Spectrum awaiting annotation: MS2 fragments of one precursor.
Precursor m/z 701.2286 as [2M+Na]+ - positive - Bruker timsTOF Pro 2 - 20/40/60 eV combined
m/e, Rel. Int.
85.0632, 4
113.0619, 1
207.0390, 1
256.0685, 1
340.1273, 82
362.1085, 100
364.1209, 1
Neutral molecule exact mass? 339.1195
Q: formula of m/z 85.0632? C5H9O+
Proposed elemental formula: C16H16F3N3O2
Structure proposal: CC1CCC(C(=O)Nc2cnn(-c3ccccc3)c2C(F)(F)F)O1
